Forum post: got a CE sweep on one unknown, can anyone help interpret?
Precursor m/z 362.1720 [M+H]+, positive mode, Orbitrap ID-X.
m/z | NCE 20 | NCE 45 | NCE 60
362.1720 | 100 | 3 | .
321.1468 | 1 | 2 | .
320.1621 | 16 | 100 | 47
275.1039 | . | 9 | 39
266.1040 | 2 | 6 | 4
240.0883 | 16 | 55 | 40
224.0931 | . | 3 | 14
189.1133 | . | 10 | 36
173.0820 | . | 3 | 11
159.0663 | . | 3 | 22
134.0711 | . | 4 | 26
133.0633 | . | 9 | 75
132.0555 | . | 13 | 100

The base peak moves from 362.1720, C19H20N7O+, at the lowest energy to 132.0555, C7H6N3+, at the highest.
{"fragments": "320.1621 C17H18N7+, 275.1039 C15H11N6+, 240.0883 C12H10N5O+, 224.0931 C12H10N5+, 189.1133 C10H13N4+, 134.0711 C7H8N3+, 133.0633 C7H7N3+, 132.0555 C7H6N3+", "formula": "C19H19N7O", "smiles": "CCn1cc(C2CC(=O)Nc3c2c(C)nn3-c2nc3ccccc3[nH]2)cn1", "name": "1-(1H-1,3-BENZODIAZOL-2-YL)-4-(1-ETHYL-1H-PYRAZOL-4-YL)-3-METHYL-1H,4H,5H,6H,7H-PYRAZOLO[3,4-B]PYRIDIN-6-ONE"}
